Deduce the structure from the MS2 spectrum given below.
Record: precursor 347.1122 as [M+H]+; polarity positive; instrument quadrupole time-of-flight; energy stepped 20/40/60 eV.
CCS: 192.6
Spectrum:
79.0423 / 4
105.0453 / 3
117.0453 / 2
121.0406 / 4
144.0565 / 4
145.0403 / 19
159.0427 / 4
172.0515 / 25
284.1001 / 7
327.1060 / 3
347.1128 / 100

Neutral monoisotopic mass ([M+H]+): 347.1122 - 1.0073 = 346.1049 Da
90 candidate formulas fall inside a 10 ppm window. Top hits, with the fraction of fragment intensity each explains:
C12H11FN10O2 -0.4 ppm, 100%
C14H14F4N4O2 -1.1 ppm, 100%
C17H13F3N4O +2.2 ppm, 100%
C17H13F3N4O and C12H11FN10O2 explain the fragments about equally well. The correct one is C17H13F3N4O (+2.2 ppm, RDBE 12).
Peak-by-peak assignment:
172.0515 C9H6N3O+, loss of C8H8F3N
159.0427 C8H6F3+, loss of C9H8N4O
Each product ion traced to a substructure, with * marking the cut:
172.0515 *C(=O)c1cnn(-c2cccnc2)c1
159.0427 *Cc1cccc(C(F)(F)F)c1
Best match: O=C(NCc1cccc(C(F)(F)F)c1)c1cnn(-c2cccnc2)c1 [C17H13F3N4O]
